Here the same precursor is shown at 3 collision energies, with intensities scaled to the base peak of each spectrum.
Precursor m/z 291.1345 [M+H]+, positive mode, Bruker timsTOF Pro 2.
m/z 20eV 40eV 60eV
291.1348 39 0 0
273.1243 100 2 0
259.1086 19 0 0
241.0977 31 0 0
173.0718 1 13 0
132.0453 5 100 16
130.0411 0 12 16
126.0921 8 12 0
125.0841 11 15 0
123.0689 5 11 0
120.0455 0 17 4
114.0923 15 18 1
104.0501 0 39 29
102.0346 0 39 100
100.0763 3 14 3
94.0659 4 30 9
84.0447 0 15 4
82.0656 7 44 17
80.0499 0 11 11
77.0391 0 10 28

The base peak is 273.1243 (C15H17N2O3+) when the collision energy is low and 102.0346 (C7H4N+) when it is high.
Formula: C15H18N2O4
Smiles: COC1CC(CO)N(C(=O)COc2ccccc2C#N)C1
